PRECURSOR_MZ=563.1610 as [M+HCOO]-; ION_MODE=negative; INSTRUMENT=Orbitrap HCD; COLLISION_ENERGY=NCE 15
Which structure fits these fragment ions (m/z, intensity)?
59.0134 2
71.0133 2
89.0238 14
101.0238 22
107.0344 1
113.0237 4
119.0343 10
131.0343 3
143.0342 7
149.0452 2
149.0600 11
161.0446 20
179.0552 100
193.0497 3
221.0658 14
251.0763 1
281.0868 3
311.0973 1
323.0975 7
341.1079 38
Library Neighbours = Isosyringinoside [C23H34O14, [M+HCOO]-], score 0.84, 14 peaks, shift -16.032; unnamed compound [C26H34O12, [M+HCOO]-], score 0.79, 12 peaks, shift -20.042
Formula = C22H30O14
Fragments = 341.1079 C12H21O11-, 221.0658 C8H13O7-, 179.0552 C6H11O6-, 161.0446 C6H9O5-, 149.0600 C9H9O2-, 119.0343 C4H7O4-, 101.0238 C4H5O3-, 89.0238 C3H5O3-
Class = Organooxygen compounds
Np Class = Terpenoids / Monoterpenoids
Smiles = C=CC1C2=CCOC(=O)C2=COC1OC1OC(COC2OC(CO)C(O)C(O)C2O)C(O)C(O)C1O
Name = 6'-O-beta-D-Glucosylgentiopicroside
Main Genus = Gentiana
